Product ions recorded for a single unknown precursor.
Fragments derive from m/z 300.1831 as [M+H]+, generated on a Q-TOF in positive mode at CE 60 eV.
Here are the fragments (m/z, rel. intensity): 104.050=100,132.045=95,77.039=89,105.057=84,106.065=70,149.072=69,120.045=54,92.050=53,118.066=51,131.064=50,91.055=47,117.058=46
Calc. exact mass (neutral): 299.1746. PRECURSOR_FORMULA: C16H22N5O+. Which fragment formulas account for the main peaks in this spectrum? 149.072 C8H9N2O+, 132.045 C8H6NO+, 120.045 C7H6NO+, 106.065 C7H8N+, 105.057 C7H7N+, 104.050 C7H6N+, 92.050 C6H6N+, 77.039 C6H5+. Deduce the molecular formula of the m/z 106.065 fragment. C7H8N+. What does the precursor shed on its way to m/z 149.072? C8H13N3. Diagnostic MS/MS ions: 77.039 = phenyl. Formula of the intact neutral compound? C16H21N5O. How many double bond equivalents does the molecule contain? 9. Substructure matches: amide, aniline nitrogen, benzene ring. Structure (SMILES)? O=C(NCc1c[nH]nn1)c1ccc(N2CCCCCC2)cc1.
